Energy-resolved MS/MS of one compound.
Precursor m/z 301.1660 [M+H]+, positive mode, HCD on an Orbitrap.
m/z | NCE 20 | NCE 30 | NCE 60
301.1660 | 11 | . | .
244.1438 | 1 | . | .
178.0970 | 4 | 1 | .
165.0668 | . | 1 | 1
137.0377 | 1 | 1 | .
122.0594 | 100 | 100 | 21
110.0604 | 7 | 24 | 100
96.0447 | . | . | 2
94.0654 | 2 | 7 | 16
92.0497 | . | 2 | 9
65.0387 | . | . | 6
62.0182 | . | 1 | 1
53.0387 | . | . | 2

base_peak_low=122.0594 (C7H8NO+); base_peak_high=110.0604 (C6H8NO+)
Formula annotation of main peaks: 122.0594 C7H8NO+; 110.0604 C6H8NO+; 94.0654 C6H8N+
What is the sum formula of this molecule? C16H20N4O2
Candidate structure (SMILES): COc1ncccc1CN(C)C(=O)c1n[nH]c2c1CCCC2
Identify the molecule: N-[(2-METHOXYPYRIDIN-3-YL)METHYL]-N-METHYL-4,5,6,7-TETRAHYDRO-1H-INDAZOLE-3-CARBOXAMIDE
